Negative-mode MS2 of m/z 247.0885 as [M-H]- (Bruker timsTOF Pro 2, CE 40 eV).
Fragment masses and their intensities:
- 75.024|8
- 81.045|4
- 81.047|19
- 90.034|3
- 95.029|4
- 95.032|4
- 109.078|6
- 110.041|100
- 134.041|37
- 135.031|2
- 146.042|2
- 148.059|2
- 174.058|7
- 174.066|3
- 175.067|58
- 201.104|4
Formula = C13H13FN2O2
Smiles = CCCc1c(C(=O)O)cnn1-c1cccc(F)c1
Name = 1-(3-fluorophenyl)-5-propyl-1H-pyrazole-4-carboxylic acid
